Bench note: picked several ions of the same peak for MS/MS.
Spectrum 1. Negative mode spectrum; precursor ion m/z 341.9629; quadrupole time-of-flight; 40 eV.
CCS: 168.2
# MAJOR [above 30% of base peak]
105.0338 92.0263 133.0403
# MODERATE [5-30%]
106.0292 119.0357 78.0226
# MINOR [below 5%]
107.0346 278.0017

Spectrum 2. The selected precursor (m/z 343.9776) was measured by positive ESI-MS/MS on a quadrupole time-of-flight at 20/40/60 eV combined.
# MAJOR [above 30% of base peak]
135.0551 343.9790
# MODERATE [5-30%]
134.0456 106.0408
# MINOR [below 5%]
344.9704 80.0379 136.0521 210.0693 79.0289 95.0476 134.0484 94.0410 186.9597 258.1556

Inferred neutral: 342.9702 from 341.9629 as [M-H]-, 342.9703 from 343.9776 as [M+H]+
Give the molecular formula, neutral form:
C11H7Cl2N5O2S
Annotate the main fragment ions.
from the [M+H]+ precursor, 134.0456 C5H4N5+
Which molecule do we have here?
2,6-dichloro-N-{[1,2,4]triazolo[1,5-a]pyrimidin-2-yl}benzene-1-sulfonamide
What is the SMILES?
O=S(=O)(Nc1nc2ncccn2n1)c1c(Cl)cccc1Cl
